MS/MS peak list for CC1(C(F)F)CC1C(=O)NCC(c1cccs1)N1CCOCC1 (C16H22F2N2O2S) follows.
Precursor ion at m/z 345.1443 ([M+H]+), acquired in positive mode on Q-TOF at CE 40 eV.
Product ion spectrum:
65.0388:2 77.0197:4 85.0451:39 88.0765:6 93.0335:4 93.0573:4 97.0104:11 99.0268:6 105.0518:2 113.0403:63 124.0220:13 126.0376:100 128.0331:5 133.0466:94 134.0064:7 152.0171:7 190.0697:7 218.0634:5 238.0707:14 258.0765:2
Collision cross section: 172.6
